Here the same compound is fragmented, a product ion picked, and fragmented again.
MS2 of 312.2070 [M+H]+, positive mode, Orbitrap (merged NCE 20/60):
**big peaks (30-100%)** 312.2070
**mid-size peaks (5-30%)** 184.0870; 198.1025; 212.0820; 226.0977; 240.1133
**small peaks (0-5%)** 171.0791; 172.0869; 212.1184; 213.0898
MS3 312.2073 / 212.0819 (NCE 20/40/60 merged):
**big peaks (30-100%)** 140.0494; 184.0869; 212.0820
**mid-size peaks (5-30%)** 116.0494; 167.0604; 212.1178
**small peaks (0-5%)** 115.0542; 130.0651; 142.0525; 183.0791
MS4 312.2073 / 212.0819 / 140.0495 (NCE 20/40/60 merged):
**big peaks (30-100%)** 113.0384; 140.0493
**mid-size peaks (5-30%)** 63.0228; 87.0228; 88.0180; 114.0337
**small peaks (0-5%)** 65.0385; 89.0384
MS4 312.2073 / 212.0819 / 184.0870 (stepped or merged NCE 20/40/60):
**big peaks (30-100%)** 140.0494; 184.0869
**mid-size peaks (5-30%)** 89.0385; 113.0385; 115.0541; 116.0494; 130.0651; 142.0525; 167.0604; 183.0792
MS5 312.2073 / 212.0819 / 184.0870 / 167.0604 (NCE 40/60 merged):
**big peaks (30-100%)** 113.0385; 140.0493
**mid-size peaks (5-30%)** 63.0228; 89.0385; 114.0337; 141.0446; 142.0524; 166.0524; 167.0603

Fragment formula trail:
C19H26N3O+, minus C7H16 gives C12H10N3O+, minus CO gives C11H10N3+, minus H3N gives C11H7N2+
Which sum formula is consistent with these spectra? C19H25N3O. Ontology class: 3-pyridinecarbonitriles. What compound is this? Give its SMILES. CCCCCc1nc(N)c(C#N)c(-c2ccco2)c1CCCC.
